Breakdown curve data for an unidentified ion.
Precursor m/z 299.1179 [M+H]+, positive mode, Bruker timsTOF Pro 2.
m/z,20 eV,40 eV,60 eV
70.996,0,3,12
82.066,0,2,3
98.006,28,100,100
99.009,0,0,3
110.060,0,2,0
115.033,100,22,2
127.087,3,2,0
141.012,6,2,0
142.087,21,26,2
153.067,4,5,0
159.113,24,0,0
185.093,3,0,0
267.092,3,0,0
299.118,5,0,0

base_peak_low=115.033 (C4H7N2S+); base_peak_high=98.006 (C4H4NS+)
1. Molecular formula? C12H18N4O3S
2. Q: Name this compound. methyl 3-({[(1,3-thiazol-4-yl)methyl]carbamoyl}amino)piperidine-1-carboxylate
3. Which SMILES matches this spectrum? C1CCN(C(=O)OC)CC1NC(=O)NCc1cscn1
